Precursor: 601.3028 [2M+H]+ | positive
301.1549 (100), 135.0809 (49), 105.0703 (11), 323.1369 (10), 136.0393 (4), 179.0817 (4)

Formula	C17H20N2O3
Rdbe	9
Smiles	c1(CN(C)C(=O)c2ccn(C)c(=O)c2)cc(C)ccc1OC
Instrument	Bruker timsTOF Pro 2
Collision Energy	20/40/60 eV combined
Ccs	240.2
